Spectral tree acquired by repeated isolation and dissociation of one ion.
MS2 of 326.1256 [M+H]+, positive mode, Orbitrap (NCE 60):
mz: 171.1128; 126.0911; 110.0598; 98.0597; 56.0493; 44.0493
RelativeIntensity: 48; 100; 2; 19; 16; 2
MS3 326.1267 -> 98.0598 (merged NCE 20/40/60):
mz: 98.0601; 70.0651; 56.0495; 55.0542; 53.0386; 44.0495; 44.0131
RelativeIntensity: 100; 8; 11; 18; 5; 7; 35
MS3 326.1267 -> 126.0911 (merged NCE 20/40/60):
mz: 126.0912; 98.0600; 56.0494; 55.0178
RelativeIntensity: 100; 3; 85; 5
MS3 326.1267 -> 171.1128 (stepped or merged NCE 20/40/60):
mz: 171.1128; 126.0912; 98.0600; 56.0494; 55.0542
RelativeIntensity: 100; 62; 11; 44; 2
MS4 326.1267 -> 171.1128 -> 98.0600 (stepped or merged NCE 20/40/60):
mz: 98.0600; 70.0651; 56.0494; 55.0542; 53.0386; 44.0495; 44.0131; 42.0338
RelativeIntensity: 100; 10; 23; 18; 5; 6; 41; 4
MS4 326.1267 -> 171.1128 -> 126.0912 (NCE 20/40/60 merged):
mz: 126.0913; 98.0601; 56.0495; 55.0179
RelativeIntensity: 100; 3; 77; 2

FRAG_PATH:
C15H21ClN3O3+ -(C10H13ClN2O2)-> C5H8NO+
C15H21ClN3O3+ -(C8H9ClN2O2)-> C7H12NO+
C15H21ClN3O3+ -(C7H6ClNO)-> C8H15N2O2+ -(C3H7NO)-> C5H8NO+
C15H21ClN3O3+ -(C7H6ClNO)-> C8H15N2O2+ -(CH3NO)-> C7H12NO+
formula	C15H20ClN3O3
smiles	c1(Cl)ccccc1NC(=O)C(C)N1CCC(O)(C(N)=O)CC1
name	1-{1-[(2-chlorophenyl)carbamoyl]ethyl}-4-hydroxypiperidine-4-carboxamide
